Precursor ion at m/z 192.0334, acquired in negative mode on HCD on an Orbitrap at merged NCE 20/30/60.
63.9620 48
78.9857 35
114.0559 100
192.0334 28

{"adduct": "[M-H]-", "neutral_mass": "193.0409", "formula": "C6H11NO4S", "smiles": "O=S(C)(=O)N1CCCC1C(=O)O"}
